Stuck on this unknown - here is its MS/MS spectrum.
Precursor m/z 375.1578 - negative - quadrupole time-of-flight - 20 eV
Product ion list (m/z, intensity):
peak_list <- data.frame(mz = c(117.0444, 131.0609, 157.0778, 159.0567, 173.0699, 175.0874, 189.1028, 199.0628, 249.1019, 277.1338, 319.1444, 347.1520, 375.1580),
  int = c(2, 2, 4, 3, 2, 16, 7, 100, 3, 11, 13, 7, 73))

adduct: [M-H]-
formula: C20H20N6O2
smiles: Cc1ccccc1-c1nnn(CC(=O)N2c3ccccc3NC(=O)C2(C)C)n1
name: 3,3-dimethyl-4-{2-[5-(2-methylphenyl)-2H-1,2,3,4-tetrazol-2-yl]acetyl}-1,2,3,4-tetrahydroquinoxalin-2-one
